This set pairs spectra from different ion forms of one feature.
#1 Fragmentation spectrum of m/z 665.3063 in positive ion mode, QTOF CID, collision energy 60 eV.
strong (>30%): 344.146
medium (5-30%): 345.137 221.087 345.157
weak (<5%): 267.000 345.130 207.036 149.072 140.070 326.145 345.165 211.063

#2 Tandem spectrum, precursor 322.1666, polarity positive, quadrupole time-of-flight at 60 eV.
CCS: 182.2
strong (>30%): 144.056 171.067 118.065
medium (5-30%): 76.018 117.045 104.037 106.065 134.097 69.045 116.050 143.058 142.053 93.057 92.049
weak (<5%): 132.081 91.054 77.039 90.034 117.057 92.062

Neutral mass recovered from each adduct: 321.1585 from 665.3063 as [2M+Na]+; 321.1593 from 322.1666 as [M+H]+.
Formula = C18H19N5O
Fragments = from the [2M+Na]+ precursor, 344.146 C18H19N5NaO+; 149.072 C8H9N2O+
Smiles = CC(CNc1ccccc1)NC(=O)c1cc(-n2cccn2)ccn1
